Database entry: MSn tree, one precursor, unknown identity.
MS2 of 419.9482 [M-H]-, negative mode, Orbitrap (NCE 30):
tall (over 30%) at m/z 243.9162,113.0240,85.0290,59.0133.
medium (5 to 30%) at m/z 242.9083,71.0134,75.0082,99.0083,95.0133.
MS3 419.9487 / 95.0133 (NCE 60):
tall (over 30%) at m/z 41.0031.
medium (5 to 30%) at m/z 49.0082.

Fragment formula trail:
C14H12BrClNO7-, minus C9H9BrClNO5 gives C5H3O2-
Question: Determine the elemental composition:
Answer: C14H13BrClNO7
Question: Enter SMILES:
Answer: c12c(OC3OC(C(=O)O)C(O)C(O)C3O)c[nH]c1ccc(Br)c2Cl
